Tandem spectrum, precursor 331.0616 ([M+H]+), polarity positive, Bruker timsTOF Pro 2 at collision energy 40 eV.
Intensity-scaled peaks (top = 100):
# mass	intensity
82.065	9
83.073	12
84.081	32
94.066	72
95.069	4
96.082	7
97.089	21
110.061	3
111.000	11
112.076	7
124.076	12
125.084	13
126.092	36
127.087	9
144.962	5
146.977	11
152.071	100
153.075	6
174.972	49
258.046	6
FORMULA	C14H16Cl2N2O3
NAME	1-[2-(2,4-dichlorophenoxy)acetyl]piperidine-3-carboxamide
SMILES	NC(=O)C1CCCN(C(=O)COc2ccc(Cl)cc2Cl)C1
